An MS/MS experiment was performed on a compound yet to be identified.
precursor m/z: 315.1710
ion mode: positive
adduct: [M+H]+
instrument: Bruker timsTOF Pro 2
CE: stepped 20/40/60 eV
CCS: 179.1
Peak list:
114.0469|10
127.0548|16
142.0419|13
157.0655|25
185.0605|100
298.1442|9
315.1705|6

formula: C18H22N2O3
smiles: COc1ccc(C(=O)NCC2(N)CCOCC2)c2ccccc12
